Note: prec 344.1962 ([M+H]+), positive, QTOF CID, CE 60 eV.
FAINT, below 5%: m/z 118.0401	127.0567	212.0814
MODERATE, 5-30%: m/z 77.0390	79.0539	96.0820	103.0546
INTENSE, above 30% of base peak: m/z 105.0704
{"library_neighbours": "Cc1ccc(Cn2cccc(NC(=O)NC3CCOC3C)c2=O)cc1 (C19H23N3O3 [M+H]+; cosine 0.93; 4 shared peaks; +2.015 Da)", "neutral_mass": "343.1896", "formula": "C19H25N3O3", "name": "rac-N-[(1R,2R)-2-hydroxy-4-[(1H-pyrazol-1-yl)methyl]cyclopentyl]-2-[(3-methylphenyl)methoxy]acetamide", "smiles": "Cc1cccc(COCC(=O)NC2CC(Cn3cccn3)CC2O)c1"}
